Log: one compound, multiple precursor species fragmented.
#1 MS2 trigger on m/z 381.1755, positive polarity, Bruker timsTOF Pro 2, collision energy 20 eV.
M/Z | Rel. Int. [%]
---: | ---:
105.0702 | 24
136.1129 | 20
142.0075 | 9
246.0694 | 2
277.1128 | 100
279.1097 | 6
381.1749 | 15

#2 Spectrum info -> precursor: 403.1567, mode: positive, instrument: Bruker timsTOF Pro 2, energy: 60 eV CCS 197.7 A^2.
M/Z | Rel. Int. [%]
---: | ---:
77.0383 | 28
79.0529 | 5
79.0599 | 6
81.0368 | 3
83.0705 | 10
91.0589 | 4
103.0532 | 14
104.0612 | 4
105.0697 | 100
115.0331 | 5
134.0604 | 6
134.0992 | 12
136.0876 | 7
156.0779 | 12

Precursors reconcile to 380.1682 from 381.1755 as [M+H]+; 380.1675 from 403.1567 as [M+Na]+.
Molecular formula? C21H24N4OS. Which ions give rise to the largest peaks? from the [M+H]+ precursor, 277.1128 C13H17N4OS+, 142.0075 C4H4N3OS+, 136.1129 C9H14N+, 105.0702 C8H9+. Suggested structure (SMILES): CC(C)N(C(=O)CSc1nncn1C(C)c1ccccc1)c1ccccc1.
